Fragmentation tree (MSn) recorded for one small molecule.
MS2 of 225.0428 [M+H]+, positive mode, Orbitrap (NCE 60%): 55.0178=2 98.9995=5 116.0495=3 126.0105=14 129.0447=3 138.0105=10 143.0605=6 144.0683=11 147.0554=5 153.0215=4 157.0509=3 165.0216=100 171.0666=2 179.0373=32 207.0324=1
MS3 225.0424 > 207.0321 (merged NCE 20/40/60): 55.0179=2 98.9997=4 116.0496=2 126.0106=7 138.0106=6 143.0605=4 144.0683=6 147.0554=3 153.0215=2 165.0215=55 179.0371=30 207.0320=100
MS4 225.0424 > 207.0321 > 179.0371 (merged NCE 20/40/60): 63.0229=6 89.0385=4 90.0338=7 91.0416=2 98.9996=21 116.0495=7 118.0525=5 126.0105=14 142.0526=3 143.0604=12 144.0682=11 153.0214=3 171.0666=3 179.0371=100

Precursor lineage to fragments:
C10H10ClN2O2+ -(H2O)-> C10H8ClN2O+ -(CO)-> C9H8ClN2+
Give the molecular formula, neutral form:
C10H9ClN2O2
Deduced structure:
c12nc(CCC(=O)O)[nH]c1cccc2Cl
